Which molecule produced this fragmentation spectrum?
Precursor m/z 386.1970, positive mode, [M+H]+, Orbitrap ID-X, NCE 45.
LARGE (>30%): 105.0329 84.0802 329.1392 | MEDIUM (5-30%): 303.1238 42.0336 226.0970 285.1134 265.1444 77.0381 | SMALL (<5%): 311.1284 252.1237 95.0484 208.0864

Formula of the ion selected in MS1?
C23H24N5O+
How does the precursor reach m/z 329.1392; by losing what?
C3H7N
Elemental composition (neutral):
C23H23N5O
What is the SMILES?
Cc1ccc2nc(N3CCN(C)CC3)c(-c3noc(-c4ccccc4)n3)cc2c1
